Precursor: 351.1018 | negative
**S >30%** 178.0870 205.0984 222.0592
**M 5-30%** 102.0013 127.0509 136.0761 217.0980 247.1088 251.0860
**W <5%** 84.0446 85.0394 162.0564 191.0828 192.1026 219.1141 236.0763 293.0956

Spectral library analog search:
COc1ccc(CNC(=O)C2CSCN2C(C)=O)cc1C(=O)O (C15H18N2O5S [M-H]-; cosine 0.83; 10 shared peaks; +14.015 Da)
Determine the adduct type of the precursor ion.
[M-H]-
Enter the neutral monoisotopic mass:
352.1093
Which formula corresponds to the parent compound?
C16H20N2O5S
Main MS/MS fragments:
222.0592 C11H12NO2S-, 205.0984 C11H13N2O2-, 178.0870 C10H12NO2-
Enter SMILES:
CC(=O)N1CSCC1C(=O)NCCc1ccc(OCC(=O)O)cc1
Instrument:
Bruker timsTOF Pro 2
Energy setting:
40 eV
Collision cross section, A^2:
186.8
